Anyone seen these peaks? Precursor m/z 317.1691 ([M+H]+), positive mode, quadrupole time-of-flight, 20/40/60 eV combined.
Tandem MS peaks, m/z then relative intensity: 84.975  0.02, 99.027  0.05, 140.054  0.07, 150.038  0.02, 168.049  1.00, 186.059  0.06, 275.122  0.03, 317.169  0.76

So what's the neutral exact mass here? 316.1609. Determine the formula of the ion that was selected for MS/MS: C18H25N2OS+. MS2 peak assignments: 168.049 C8H10NOS+, 140.054 C7H10NS+. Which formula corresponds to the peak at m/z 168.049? C8H10NOS+. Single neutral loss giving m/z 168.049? C10H15N. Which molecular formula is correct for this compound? C18H24N2OS. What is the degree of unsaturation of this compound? 8. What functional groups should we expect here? amide; benzene ring; thiazole. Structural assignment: CC(C)Cc1nc(C(=O)N(C)c2ccccc2C(C)C)cs1. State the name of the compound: N-methyl-2-(2-methylpropyl)-N-[2-(propan-2-yl)phenyl]-1,3-thiazole-4-carboxamide.
